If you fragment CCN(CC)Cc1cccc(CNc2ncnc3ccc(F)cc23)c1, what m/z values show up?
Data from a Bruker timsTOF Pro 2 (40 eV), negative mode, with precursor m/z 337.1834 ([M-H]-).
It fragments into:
265.102: 100 <C16H12FN3->
160.033: 30 <C8H3FN3->
337.183: 19 <C20H22FN4->
293.121: 6 <C17H14FN4->
147.036: 3 <C8H4FN2->
Ion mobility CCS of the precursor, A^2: 187.2
